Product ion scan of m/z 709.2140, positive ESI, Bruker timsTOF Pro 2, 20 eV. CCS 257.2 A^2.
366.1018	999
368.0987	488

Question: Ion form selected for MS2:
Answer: [2M+Na]+
Question: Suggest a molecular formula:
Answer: C15H22ClN3O2S
Question: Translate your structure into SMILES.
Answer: CC(=O)NCCNC(=O)C1CCN(Cc2ccc(Cl)s2)CC1
